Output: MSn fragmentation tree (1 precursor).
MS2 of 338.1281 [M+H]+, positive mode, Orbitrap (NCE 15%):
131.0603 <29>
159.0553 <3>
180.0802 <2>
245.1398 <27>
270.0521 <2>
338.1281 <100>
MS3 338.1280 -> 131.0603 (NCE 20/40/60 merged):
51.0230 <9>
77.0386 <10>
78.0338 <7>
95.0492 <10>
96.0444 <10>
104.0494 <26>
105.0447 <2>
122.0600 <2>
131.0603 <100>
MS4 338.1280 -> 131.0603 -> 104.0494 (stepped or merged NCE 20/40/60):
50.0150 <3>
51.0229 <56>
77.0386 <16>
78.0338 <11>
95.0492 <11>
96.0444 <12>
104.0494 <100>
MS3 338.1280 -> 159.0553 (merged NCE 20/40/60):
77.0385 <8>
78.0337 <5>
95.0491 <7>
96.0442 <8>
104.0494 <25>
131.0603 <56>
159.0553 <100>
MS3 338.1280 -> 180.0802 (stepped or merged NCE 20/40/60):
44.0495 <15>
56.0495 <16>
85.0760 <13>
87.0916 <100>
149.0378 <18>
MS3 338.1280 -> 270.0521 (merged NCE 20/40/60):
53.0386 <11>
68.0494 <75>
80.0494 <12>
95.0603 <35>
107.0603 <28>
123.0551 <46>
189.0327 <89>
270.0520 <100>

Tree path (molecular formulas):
C14H20N5O3S+ -(C6H13N3O3S)-> C8H7N2+ -(CHN)-> C7H6N+
C14H20N5O3S+ -(C5H13N3O2S)-> C9H7N2O+
C14H20N5O3S+ -(C9H6N2O)-> C5H14N3O2S+
FORMULA	C14H19N5O3S
SMILES	C(=O)(Cc1c[nH]c2ncccc12)N1CCN(S(=O)(=O)NC)CC1
